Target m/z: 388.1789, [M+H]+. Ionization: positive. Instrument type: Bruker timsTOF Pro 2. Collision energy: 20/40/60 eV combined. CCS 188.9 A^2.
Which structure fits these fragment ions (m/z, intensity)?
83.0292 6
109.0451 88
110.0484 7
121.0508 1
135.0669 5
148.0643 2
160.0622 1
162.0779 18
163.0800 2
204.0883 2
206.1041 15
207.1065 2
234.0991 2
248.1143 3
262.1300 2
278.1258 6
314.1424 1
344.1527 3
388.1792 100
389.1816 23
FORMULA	C19H22FN5O3
GROUPS	alcohol, aniline nitrogen, benzene ring, morpholine, imidazole, pyrimidine, aryl fluoride
SMILES	OC(COCc1ccccc1F)Cn1cnc2c(N3CCOCC3)ncnc21
NAME	1-[(2-fluorophenyl)methoxy]-3-[6-(morpholin-4-yl)-9H-purin-9-yl]propan-2-ol
